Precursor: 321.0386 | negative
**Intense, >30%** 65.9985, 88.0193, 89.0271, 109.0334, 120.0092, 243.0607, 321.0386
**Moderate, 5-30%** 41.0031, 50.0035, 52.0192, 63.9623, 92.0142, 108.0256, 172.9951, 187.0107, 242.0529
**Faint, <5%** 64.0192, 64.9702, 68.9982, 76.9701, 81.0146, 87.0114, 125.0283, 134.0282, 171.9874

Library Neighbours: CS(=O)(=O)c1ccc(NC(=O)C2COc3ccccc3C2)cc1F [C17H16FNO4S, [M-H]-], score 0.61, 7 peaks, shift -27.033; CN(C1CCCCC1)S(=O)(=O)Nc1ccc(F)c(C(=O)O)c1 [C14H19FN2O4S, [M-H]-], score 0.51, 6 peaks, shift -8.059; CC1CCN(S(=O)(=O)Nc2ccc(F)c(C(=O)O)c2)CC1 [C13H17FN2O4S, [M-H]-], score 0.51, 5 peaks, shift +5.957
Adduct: [M-H]-
Candidate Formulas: C11H15FN2O4S2 (+0.5 ppm), C11H12F6O2S (-1.1 ppm), C17H5F3N4 (-2.3 ppm), C8H13F3N2O6S (+3.8 ppm), C11H10ClF3N4O2 (+4.5 ppm); 47 CHNOPSFCl formulas within 5 ppm
Formula: C11H15FN2O4S2
Fragments: 243.0607 C10H12FN2O2S-; 242.0529 C10H11FN2O2S-; 108.0256 C6H3FN-; 89.0271 C6H3N-; 88.0193 C6H2N-
Smiles: CS(=O)(=O)Nc1ccc(S(=O)(=O)N2CCCC2)c(F)c1
Instrument: Orbitrap ID-X, MSn scans merged into one pseudo-MS2
Collision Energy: stepped or merged NCE 20/40/45/60
